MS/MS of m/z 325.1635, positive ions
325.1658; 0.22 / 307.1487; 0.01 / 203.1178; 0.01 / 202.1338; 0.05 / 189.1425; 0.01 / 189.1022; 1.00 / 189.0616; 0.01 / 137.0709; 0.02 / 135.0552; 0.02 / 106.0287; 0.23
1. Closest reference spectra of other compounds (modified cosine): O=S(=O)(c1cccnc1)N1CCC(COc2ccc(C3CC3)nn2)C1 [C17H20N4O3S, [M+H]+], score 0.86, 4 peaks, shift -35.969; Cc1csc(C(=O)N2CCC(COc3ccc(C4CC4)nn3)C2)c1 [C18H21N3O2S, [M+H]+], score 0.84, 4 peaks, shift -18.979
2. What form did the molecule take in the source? [M+Na]+
3. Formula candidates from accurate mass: C16H22N4O2 (0.0 ppm), C9H22N10S (-2.3 ppm), C13H23FN4O3 (-3.8 ppm); 10 CHNOPSFCl formulas within 5 ppm
4. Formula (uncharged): C16H22N4O2
5. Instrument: Orbitrap ID-X
6. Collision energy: 20% (normalized)
